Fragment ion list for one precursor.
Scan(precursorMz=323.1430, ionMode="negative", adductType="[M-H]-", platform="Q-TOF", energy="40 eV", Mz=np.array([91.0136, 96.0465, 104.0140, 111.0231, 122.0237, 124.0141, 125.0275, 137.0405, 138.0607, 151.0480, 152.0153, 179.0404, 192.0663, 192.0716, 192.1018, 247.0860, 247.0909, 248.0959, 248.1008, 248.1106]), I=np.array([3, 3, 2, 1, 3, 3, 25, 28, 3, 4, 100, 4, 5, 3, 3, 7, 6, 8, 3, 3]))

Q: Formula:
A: C16H21FN2O4
Q: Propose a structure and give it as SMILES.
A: COC(=O)C1CCCN1CCC(=O)Nc1ccc(OC)c(F)c1
Q: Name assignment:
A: methyl 1-{2-[(3-fluoro-4-methoxyphenyl)carbamoyl]ethyl}pyrrolidine-2-carboxylate
